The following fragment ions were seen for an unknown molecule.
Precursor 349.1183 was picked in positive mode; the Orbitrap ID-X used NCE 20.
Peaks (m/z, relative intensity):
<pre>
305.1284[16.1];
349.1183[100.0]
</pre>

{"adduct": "[M+H]+", "neutral_mass": "348.1110", "fragments": "305.1284 C19H17N2O2+", "formula": "C20H16N2O4", "class": "Camptothecins", "smiles": "c12c(cc3n(c1=O)Cc1cc4ccccc4nc1-3)C(O)(CC)C(=O)OC2", "name": "camptothecin"}
